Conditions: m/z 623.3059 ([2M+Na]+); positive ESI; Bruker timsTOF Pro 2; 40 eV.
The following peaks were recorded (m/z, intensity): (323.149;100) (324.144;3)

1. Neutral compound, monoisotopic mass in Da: 300.1586
2. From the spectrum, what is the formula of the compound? C16H20N4O2
3. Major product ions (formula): 323.149 C16H20N4NaO2+
